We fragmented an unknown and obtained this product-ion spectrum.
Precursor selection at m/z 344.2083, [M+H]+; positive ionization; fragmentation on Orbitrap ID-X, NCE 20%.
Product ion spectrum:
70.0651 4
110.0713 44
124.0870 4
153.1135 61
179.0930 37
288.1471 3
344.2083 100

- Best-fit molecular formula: C18H25N5O2
- Assigned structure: c1c(N)nn2c1CN(C(=O)Nc1ccc(OC(C)CC)cc1)CCC2
